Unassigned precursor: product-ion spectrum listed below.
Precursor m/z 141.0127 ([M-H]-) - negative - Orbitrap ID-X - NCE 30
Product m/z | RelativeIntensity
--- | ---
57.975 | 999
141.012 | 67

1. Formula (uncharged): C5H6N2OS
2. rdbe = 4
3. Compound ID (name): methylthiouracil
4. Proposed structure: Cc1cc(=O)nc(S)[nH]1
